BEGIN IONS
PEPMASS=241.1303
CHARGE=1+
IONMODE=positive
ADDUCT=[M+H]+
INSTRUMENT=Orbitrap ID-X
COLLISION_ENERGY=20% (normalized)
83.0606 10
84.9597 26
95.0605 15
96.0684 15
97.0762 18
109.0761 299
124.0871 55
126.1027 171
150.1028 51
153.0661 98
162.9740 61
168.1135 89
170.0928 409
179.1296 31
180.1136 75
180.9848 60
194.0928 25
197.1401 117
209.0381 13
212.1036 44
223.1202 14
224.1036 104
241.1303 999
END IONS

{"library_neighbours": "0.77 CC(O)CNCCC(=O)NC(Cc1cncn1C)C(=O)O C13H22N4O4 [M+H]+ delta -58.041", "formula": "C10H16N4O3", "precursor_ion": "C10H17N4O3+", "fragments": "224.1036 C10H14N3O3+, 197.1401 C9H17N4O+, 170.0928 C7H12N3O2+, 126.1027 C6H12N3+, 109.0761 C6H9N2+", "class": "Organic acids and derivatives > Peptidomimetics > Hybrid peptides", "smiles": "Cn1cncc1CC(NC(=O)CCN)C(=O)O", "name": "Anserine"}
